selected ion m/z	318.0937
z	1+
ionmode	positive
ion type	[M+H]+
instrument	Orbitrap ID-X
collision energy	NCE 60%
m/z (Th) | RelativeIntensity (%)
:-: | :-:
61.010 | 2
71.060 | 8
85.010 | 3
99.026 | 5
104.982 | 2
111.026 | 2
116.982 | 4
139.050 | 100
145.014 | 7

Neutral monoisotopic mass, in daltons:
317.0868
Fragment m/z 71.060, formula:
C3H7N2+
Best-fit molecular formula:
C12H19N3O3S2
Number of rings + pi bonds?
5
Which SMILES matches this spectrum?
COc1nn(C)cc1C(=O)NCC1(O)CSCCSC1
